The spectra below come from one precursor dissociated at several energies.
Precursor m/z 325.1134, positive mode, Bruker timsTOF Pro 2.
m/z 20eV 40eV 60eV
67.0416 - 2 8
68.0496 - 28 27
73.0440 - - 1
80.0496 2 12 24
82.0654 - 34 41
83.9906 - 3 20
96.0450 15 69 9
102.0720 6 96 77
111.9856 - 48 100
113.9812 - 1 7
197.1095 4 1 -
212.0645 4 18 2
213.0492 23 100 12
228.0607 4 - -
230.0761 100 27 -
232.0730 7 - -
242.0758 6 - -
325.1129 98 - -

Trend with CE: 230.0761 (C9H13FN3OS+) dominant early, 111.9856 (C4H2NOS+) dominant late.
What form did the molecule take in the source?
[M+H]+
Give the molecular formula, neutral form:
C14H17FN4O2S
Structure, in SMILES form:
Cc1oncc1CN1CC(F)CC1CNC(=O)c1ccsn1
